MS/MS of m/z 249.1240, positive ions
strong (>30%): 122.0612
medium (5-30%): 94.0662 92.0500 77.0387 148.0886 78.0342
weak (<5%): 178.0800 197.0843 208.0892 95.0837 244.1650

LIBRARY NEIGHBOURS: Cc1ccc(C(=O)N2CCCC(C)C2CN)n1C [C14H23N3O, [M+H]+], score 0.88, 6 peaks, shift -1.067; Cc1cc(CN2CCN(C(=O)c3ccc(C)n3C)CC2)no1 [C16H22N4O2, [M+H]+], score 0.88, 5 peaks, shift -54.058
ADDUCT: [M+H-NH3]+
FORMULA: C13H19N3O3
RDBE: 6
SMILES: COC1CC(C(N)=O)N(C(=O)c2ccc(C)n2C)C1
NAME: (2S,4S)-1-(1,5-dimethyl-1H-pyrrole-2-carbonyl)-4-methoxypyrrolidine-2-carboxamide
INSTRUMENT: Bruker timsTOF Pro 2
COLLISION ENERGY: 60 eV
CCS: 158.6
